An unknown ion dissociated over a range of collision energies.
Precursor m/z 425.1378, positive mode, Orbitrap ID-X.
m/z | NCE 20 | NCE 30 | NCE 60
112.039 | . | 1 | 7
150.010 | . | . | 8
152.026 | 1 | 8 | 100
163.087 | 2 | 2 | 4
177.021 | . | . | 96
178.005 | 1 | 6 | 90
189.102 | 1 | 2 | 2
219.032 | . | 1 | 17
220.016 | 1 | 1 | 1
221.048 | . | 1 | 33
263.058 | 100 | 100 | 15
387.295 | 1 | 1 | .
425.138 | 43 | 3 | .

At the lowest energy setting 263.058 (C13H12ClN2O2+) is the base peak; at the highest, 152.026 (C8H7ClN+) is.
Q: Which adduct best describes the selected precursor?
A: [M+H]+
Q: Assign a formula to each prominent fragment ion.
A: 263.058 C13H12ClN2O2+; 221.048 C11H10ClN2O+; 219.032 C11H8ClN2O+; 178.005 C9H5ClNO+; 177.021 C9H6ClN2+; 152.026 C8H7ClN+
Q: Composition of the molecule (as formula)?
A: C22H21ClN4O3
Q: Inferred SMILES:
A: c1(C)c(-c2ccco2)c(C)nn1CCNC(=O)c1c(-c2ccccc2Cl)noc1C
